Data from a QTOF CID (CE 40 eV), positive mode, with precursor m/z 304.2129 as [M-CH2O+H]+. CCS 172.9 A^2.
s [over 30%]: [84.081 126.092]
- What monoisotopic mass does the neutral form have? 333.2165
- Formula: C17H27N5O2
- Class-specific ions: 84.081 = tetrahydropyridinium (piperidine type)
- Canonical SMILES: Cc1ccc(N2CCCC(NCCC(=O)N3CCOCC3)C2)nn1
